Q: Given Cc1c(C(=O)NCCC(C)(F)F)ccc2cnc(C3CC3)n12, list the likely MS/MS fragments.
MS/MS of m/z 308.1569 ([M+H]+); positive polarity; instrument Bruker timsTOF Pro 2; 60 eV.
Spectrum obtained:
msms = {77.0392: 552, 79.0550: 252, 80.0502: 157, 92.0501: 227, 104.0500: 364, 106.0655: 242, 116.0521: 115, 117.0576: 102, 129.0577: 147, 130.0625: 163, 131.0650: 145, 133.0764: 188, 142.0554: 204, 143.0663: 308, 144.0791: 269, 155.0613: 392, 156.0686: 999, 169.0765: 283, 170.0834: 245, 171.0917: 362}
Ion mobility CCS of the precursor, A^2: 174.4
